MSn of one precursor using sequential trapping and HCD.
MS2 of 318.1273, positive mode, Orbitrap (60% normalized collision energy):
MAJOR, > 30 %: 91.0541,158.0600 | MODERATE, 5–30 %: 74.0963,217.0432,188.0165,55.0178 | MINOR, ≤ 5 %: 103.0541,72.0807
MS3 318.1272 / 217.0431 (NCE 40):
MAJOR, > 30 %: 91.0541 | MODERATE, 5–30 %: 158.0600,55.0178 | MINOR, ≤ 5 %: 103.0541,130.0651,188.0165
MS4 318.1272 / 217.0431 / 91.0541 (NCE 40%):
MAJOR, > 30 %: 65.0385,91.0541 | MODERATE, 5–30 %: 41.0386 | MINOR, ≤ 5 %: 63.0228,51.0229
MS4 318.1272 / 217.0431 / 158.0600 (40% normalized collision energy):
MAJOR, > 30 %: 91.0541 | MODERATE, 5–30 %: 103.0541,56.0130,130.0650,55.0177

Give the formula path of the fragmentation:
C16H20N3O2S+, minus C5H11NO gives C11H9N2OS+, minus CHNS gives C10H8NO+
adduct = [M+H]+
formula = C16H19N3O2S
smiles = CCN(CC)C(=O)CSc1nc(=O)cc(-c2ccccc2)[nH]1
